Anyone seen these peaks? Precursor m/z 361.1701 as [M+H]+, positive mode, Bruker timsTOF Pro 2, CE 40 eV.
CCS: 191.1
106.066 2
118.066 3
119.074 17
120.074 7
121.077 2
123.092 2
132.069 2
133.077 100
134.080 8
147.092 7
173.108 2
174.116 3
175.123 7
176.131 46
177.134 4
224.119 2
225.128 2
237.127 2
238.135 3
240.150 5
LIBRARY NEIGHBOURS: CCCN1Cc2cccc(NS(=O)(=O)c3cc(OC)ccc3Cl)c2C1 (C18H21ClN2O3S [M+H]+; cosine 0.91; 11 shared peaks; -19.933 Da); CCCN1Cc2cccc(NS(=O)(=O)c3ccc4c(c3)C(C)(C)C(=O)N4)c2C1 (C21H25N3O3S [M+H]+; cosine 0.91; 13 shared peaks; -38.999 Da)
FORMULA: C18H24N4O2S
PRECURSOR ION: C18H25N4O2S+
FRAGMENTS: 176.131 C11H16N2+, 175.123 C11H15N2+, 147.092 C9H11N2+, 133.077 C8H9N2+, 119.074 C8H9N+
SMILES: CCCN1Cc2cccc(NS(=O)(=O)c3ccc(N(C)C)nc3)c2C1
NAME: 6-(dimethylamino)-N-(2-propyl-2,3-dihydro-1H-isoindol-4-yl)pyridine-3-sulfonamide
